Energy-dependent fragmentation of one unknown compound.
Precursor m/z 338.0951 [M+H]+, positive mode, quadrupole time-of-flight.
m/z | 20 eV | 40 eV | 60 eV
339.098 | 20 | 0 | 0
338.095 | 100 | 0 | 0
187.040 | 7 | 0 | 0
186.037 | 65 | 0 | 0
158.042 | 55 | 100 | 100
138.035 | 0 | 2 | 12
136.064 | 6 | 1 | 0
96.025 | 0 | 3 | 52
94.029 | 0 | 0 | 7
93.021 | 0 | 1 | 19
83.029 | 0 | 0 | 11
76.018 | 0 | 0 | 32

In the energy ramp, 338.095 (C15H14F2N3O4+) starts as the base peak and 158.042 (C7H6F2NO+) ends as it.
formula	C15H13F2N3O4
smiles	CN(C(=O)c1cc(OCC(F)F)ccn1)c1ccc([N+](=O)[O-])cc1
